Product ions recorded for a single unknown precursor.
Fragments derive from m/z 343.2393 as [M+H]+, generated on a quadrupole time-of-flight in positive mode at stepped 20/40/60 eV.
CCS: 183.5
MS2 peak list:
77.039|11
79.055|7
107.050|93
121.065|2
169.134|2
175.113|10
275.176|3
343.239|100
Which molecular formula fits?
C21H30N2O2
What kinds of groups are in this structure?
lactam; tertiary amine; benzene ring; piperidine
Assigned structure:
O=C1CCCN1C1CCN(Cc2ccccc2OC2CCCC2)CC1
